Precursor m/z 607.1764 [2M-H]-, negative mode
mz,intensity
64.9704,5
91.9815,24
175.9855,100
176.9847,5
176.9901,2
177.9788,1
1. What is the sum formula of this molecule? C12H20N2O3S2
2. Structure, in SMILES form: CNS(=O)(=O)c1csc(C(=O)NC(C)C(C)(C)C)c1
3. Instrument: Bruker timsTOF Pro 2
4. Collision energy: 60 eV
5. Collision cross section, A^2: 232.6
